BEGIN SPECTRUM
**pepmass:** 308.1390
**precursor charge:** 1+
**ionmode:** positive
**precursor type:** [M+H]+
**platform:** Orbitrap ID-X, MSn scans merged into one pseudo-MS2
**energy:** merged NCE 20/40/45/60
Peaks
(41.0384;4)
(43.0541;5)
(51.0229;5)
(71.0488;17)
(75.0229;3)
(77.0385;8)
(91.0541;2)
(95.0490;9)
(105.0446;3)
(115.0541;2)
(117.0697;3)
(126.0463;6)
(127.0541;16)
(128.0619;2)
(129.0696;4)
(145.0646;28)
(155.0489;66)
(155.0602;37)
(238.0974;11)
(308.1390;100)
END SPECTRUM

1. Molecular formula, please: C18H17N3O2
2. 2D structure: n1(C2CCOC2)cc(NC(=O)c2cccc3ccccc23)cn1
